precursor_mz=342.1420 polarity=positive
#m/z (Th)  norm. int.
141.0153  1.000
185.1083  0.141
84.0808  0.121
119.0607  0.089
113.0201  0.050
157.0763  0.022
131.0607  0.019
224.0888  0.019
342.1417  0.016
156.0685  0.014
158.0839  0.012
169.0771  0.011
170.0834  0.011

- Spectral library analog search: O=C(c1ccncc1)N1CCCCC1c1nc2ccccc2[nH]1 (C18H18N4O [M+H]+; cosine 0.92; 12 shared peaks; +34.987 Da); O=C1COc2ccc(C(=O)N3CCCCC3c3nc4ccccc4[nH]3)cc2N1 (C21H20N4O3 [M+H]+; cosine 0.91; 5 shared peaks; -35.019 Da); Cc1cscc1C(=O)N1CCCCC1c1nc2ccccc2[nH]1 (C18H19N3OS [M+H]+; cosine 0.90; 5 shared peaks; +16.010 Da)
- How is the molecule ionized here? [M+H]+
- State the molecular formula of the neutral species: C19H17F2N3O
- Ion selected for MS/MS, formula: C19H18F2N3O+
- Are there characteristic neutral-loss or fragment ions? 84.0808 = tetrahydropyridinium (piperidine type)
- SMILES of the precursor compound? O=C(c1ccc(F)c(F)c1)N1CCCCC1c1nc2ccccc2[nH]1
- What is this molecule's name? 2-[1-(3,4-difluorobenzoyl)piperidin-2-yl]-1H-1,3-benzodiazole
- MS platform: Bruker timsTOF Pro 2
- CE: 40 eV
- CCS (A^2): 180.4
